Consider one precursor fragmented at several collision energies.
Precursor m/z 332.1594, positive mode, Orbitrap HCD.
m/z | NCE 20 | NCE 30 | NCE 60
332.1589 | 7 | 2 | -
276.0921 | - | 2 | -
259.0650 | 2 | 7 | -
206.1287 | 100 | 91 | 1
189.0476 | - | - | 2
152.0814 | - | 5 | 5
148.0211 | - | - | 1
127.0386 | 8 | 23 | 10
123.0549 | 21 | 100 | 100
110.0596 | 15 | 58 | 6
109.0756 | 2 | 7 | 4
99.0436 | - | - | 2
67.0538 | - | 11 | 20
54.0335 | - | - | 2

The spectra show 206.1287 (C11H16N3O+) as the strongest signal at low energy, with 123.0549 (C6H7N2O+) taking its place at high energy.
{"adduct": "[M+H]+", "fragments": "206.1287 C11H16N3O+; 127.0386 C6H7O3+; 123.0549 C6H7N2O+; 110.0596 C6H8NO+; 67.0538 C5H7+", "formula": "C17H21N3O4", "smiles": "Cc1cc(C(=O)N2CCC(Oc3cc(C)oc(=O)c3)CC2)n(C)n1"}
